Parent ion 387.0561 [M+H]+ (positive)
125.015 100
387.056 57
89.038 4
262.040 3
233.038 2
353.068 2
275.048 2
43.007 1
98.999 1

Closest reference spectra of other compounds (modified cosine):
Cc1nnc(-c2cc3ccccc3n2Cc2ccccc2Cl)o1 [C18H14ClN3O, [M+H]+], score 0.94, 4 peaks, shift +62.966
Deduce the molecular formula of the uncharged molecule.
C19H15ClN2O3S
Annotated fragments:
125.015 C7H6Cl+; 89.038 C7H5+
Substructures:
thioether; benzene ring; aryl chloride
Suggested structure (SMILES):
C1COc2cc(-n3ccnc(SCc4cccc(Cl)c4)c3=O)ccc2O1
MS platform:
Orbitrap ID-X
Which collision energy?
stepped or merged NCE 20/30/60
